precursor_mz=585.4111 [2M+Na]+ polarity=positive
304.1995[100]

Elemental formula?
C15H27N3O2
MS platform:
Bruker timsTOF Pro 2
Which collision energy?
60 eV
CCS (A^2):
240.9
